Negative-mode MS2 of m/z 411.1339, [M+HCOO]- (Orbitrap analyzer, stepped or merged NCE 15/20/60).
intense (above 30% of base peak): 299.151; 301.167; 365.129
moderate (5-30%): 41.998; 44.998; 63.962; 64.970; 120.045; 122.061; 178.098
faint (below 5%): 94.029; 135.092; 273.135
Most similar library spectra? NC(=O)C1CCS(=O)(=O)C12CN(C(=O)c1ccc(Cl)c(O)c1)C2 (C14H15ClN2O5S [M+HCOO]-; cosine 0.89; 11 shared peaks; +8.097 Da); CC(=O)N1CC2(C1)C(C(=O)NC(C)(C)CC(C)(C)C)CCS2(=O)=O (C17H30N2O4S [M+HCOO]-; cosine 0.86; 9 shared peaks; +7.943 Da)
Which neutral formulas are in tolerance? C16H22N4O4S (-1.3 ppm), C10H21F3N4O7 (-1.5 ppm), C10H23N8O3PS (+1.5 ppm), C14H16F2N8O2 (-2.0 ppm), C17H18N8S (-5.0 ppm); 48 CHNOPSFCl formulas within 5 ppm
Top-ranked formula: C16H22N4O4S
Compound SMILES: CC(C)Nc1ccc(C(=O)N2CC3(C2)C(C(N)=O)CCS3(=O)=O)cn1
